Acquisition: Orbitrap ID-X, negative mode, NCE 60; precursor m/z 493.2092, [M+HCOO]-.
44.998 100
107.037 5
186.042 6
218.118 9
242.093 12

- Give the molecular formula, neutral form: C25H28N4O4
- Identify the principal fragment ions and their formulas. 242.093 C13H12N3O2-, 218.118 C13H16NO2-
- Functional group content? amide; methoxy; benzene ring; piperidine
- Exam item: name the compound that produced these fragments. 1-[1-(4-METHOXYPHENYL)-6-OXO-1,6-DIHYDROPYRIDAZIN-3-YL]-N-[(3-METHOXYPHENYL)METHYL]PIPERIDINE-3-CARBOXAMIDE
- Annotated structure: COc1ccc(-n2nc(N3CCCC(C(=O)NCc4cccc(OC)c4)C3)ccc2=O)cc1
